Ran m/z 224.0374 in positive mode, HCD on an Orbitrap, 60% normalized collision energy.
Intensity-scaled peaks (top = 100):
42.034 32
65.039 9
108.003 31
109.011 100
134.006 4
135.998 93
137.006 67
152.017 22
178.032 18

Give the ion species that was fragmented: [M+H]+
neutral_monoisotopic_mass: 223.0303
Best-matching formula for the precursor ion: C10H10NO3S+
Fragmentation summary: 178.032 C9H8NOS+; 152.017 C7H6NOS+; 134.006 C7H4NS+
The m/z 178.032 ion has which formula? C9H8NOS+
Neutral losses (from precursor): CH2O2 (formic acid (or H2O + CO)) to 178.032
From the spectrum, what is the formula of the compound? C10H9NO3S
Determine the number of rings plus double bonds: 7
Which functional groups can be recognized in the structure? carboxylic acid; benzene ring
Enter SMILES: c1ccc2sn(C(C)C(=O)O)c(=O)c2c1
